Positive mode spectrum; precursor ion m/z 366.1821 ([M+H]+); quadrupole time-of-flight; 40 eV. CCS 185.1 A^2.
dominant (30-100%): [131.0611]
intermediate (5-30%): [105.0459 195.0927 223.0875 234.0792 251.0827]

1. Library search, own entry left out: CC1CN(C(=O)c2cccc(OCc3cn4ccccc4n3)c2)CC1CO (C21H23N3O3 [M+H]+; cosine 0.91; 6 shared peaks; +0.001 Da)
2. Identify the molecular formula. C21H23N3O3
3. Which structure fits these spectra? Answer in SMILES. CN(CC1CCOC1)C(=O)c1cccc(OCc2cn3ccccc3n2)c1
4. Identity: 3-({imidazo[1,2-a]pyridin-2-yl}methoxy)-N-methyl-N-[(oxolan-3-yl)methyl]benzamide
